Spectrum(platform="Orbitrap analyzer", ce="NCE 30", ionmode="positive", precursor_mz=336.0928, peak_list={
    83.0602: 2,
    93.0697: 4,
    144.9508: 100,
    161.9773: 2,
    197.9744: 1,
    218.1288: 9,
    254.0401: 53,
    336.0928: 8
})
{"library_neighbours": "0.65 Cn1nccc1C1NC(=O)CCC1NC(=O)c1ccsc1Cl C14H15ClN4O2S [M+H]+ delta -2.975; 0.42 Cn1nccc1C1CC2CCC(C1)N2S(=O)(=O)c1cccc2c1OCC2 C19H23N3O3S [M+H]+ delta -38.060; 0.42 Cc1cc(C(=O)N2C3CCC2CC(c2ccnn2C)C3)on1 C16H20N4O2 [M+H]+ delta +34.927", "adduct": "[M+H]+", "neutral_mass": "335.0859", "candidate_formulas": "C16H18ClN3OS (-1.2 ppm), C9H18FNO11 (-2.6 ppm), C12H16F2N3O4P (+2.6 ppm), C9H9F4N9O (-3.3 ppm), C9H14F5N5OS (+4.8 ppm); 37 CHNOPSFCl formulas within 5 ppm", "formula": "C16H18ClN3OS", "smiles": "Cc1cnn(C2CC3CCC(C2)N3C(=O)c2ccc(Cl)s2)c1"}
